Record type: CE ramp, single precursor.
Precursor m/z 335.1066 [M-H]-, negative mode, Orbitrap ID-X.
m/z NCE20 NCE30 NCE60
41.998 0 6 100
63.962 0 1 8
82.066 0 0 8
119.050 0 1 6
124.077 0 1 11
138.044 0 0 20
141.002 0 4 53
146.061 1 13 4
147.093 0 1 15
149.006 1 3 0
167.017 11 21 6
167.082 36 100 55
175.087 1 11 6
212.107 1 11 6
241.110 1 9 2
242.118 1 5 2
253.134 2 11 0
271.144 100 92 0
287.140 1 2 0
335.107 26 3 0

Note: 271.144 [C16H19N2O2-] is the top peak at low CE, replaced by 41.998 [CNO-] once the energy is high.
1. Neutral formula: C16H20N2O4S
2. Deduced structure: CNC(=O)C1(NC(=O)C2Cc3ccccc3S2(=O)=O)CCCC1
